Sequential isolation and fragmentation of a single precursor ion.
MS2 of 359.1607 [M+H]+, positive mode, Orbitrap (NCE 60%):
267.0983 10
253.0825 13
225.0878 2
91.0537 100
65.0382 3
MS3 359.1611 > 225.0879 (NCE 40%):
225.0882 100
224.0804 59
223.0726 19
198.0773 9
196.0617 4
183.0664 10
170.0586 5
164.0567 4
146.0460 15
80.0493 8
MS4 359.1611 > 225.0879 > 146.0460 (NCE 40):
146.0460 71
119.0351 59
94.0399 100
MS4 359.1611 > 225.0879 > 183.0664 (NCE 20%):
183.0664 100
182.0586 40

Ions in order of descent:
C20H19N6O+ -(C9H10O)-> C11H9N6+ -(C5H5N)-> C6H4N5+
C20H19N6O+ -(C9H10O)-> C11H9N6+ -(CH2N2)-> C10H7N4+
Question: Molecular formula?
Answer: C20H18N6O
Question: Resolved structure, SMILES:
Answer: COc1ccc(Nc2nc(NCc3ccccc3)c3nccnc3n2)cc1
